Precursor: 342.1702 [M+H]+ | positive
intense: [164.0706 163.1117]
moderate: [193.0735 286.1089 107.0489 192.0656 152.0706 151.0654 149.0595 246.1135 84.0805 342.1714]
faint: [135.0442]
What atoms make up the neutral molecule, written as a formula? C20H23NO4. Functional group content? amide, alcohol, benzene ring. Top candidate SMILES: CCC(C(=O)NCCC(O)c1ccc2c(c1)OCO2)c1ccccc1. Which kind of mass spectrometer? Orbitrap ID-X. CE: NCE 30%.
